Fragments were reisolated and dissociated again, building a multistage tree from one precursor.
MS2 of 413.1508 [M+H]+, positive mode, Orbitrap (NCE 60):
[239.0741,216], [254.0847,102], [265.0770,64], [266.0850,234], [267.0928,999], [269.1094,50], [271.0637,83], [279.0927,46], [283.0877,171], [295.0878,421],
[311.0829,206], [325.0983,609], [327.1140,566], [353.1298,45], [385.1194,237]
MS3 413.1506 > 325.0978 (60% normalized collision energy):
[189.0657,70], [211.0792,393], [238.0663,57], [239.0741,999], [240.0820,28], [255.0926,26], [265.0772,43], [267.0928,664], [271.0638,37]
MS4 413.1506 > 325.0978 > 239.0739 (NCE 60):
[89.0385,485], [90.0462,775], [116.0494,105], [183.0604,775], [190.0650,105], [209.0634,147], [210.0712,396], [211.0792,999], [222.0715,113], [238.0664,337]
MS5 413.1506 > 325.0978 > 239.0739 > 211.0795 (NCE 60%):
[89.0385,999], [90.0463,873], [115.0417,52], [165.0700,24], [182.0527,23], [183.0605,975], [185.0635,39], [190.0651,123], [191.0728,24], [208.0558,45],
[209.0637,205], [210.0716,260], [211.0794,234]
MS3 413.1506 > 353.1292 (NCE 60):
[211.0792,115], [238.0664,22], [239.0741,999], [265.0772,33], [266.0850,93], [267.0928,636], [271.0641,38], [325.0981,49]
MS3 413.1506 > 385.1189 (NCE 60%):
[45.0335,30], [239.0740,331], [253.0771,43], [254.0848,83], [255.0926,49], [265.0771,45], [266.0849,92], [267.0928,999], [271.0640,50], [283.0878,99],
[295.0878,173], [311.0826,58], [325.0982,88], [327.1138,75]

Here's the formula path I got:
C22H22FN2O5+ -(C4H8O2)-> C18H14FN2O3+ -(C3H4NO2)-> C15H10FNO+ -(CO)-> C14H10FN+
C22H22FN2O5+ -(C2H4O2)-> C20H18FN2O3+
C22H22FN2O5+ -(C2H4)-> C20H18FN2O5+
FORMULA: C22H21FN2O5
NAME: ETHYL 2-{[2-(4-FLUOROPHENYL)-6-(2-METHOXYACETAMIDO)QUINOLIN-4-YL]OXY}ACETATE
SMILES: CCOC(=O)COc1cc(-c2ccc(F)cc2)nc2ccc(NC(=O)COC)cc12
